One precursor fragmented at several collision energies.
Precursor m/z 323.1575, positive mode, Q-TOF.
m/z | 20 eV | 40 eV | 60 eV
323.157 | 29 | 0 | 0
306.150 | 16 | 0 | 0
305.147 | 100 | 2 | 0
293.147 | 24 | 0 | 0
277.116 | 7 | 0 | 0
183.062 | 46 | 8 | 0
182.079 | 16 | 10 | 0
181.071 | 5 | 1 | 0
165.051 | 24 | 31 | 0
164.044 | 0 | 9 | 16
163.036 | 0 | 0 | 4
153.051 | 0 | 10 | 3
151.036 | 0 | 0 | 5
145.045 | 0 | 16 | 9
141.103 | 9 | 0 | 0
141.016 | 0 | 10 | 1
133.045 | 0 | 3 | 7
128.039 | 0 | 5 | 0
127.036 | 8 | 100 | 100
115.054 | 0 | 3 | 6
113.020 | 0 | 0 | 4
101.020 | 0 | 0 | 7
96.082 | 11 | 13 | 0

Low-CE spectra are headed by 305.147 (C17H19F2N2O+); high-CE spectra are headed by 127.036 (C7H5F2+).
Adduct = [M+H]+
Formula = C17H20F2N2O2
Smiles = CCC(C#N)(CC)C(=O)NC1CCOC1c1ccc(F)c(F)c1
